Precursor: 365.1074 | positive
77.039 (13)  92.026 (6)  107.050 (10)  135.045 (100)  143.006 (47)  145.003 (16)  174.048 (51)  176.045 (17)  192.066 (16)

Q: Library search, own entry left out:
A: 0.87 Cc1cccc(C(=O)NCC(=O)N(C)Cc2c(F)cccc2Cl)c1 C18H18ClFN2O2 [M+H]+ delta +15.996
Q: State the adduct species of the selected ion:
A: [M+H]+
Q: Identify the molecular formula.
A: C18H18ClFN2O3
Q: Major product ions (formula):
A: 192.066 C10H10NO3+, 174.048 C8H10ClFN+, 143.006 C7H5ClF+, 135.045 C8H7O2+, 107.050 C7H7O+, 77.039 C6H5+
Q: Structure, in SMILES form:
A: COc1ccc(C(=O)NCC(=O)N(C)Cc2c(F)cccc2Cl)cc1
Q: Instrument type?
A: Bruker timsTOF Pro 2
Q: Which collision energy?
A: stepped 20/40/60 eV
Q: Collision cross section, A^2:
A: 183.1
